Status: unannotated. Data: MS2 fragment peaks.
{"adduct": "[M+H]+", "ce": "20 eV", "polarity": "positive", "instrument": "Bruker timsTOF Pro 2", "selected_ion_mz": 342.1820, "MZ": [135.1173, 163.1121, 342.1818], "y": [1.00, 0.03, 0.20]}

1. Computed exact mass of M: 341.1739
2. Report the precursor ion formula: C19H24N3O3+
3. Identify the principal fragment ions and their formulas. 135.1173 C10H15+
4. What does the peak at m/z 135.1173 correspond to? C10H15+
5. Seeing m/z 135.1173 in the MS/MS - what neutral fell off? C9H9N3O3
6. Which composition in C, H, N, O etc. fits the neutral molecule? C19H23N3O3
7. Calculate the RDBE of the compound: 10
8. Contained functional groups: ester; pyridine
9. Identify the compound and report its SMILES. O=C(OCCn1nc2ccccn2c1=O)C12CC3CC(CC(C3)C1)C2
